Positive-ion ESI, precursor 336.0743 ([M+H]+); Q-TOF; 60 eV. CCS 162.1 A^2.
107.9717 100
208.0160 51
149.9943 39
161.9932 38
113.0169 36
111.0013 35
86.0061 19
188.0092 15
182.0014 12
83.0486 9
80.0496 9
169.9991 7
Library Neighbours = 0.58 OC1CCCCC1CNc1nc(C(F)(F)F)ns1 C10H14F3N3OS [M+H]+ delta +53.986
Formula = C11H12F3N5O2S
Smiles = Cc1noc(C2CCC(CNc3nc(C(F)(F)F)ns3)O2)n1
